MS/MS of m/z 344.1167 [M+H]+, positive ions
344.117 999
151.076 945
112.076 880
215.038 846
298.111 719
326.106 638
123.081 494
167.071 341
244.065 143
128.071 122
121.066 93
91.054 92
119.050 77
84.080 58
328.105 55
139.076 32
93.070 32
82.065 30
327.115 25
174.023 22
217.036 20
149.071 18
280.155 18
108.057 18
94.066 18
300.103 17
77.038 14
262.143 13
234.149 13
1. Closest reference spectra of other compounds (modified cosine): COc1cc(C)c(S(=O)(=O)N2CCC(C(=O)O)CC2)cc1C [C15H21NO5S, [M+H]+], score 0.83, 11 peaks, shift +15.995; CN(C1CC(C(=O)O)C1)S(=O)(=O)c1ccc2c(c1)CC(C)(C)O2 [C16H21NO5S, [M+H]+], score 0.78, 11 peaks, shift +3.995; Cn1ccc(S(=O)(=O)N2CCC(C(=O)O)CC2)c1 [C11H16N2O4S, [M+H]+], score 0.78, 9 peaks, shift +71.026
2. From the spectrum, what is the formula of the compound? C15H21NO6S
3. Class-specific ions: 84.080 = tetrahydropyridinium (piperidine type)
4. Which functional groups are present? carboxylic acid; methoxy; sulfonamide; benzene ring; piperidine
5. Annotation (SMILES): COc1cc(S(=O)(=O)N2CCC(C(=O)O)CC2)c(OC)cc1C
6. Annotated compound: 1-(2,5-dimethoxy-4-methylbenzenesulfonyl)piperidine-4-carboxylic acid
7. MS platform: Bruker timsTOF Pro 2
8. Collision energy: 20 eV
9. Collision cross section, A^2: 174.9
